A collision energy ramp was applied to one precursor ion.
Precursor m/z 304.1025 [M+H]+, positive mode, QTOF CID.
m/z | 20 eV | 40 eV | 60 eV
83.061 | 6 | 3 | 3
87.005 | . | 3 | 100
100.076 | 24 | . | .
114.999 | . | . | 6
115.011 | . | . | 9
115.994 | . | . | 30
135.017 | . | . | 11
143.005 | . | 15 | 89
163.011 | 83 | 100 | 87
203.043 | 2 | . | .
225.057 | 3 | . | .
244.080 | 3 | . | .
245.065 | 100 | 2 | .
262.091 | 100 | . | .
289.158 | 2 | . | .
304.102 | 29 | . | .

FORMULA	C11H12F3N5O2
SMILES	CC(=O)NC(C)(C)c1noc(-c2[nH]ncc2C(F)(F)F)n1
